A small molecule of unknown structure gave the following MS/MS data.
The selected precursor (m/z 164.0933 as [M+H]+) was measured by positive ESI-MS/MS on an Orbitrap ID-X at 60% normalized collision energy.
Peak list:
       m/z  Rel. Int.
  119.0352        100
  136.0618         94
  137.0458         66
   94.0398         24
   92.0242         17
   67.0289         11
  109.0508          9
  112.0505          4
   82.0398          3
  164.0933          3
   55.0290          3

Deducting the [M+H]+ adduct from the precursor gives 164.0933 - 1.0073 = 163.0860 Da.
There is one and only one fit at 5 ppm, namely C7H9N5 (error +1.4 ppm, RDBE 6).
Fragment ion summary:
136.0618 C5H6N5+, loss of ethylene (C2H4); protonated adenine
119.0352 C5H3N4+, loss of C2H7N
Fragment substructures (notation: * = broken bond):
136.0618 *n1cnc2c(N)ncnc21
119.0352 *c1ncnc2c1ncn2*
Final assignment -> 9-Ethyladenine, C7H9N5, CCn1cnc2c(N)ncnc21
